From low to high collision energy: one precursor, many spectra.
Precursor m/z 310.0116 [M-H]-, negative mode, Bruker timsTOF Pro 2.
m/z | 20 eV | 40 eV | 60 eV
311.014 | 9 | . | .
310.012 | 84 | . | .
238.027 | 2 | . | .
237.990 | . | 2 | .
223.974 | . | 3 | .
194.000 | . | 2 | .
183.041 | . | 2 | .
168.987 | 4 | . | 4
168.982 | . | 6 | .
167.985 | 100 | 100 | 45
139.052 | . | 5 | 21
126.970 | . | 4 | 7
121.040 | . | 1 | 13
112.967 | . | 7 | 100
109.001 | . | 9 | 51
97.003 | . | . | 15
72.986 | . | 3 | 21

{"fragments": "167.985 C3HF3N3S-", "formula": "C9H8F3N3O4S", "smiles": "O=C(O)C1CCC(C(=O)Nc2nnc(C(F)(F)F)s2)O1"}
